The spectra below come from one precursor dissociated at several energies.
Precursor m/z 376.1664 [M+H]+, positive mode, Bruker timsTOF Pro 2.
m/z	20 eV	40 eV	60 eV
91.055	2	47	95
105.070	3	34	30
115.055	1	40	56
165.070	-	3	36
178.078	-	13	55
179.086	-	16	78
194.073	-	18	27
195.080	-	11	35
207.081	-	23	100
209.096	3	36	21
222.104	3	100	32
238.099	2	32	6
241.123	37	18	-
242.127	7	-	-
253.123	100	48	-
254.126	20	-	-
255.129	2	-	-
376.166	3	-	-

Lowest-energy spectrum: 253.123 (C17H17O2+) on top. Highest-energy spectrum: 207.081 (C15H11O+) on top.
{"formula": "C22H21N3O3", "smiles": "c12cc(OC)c(OC)cc1CCN(C(=O)c1cnccn1)C2c1ccccc1"}
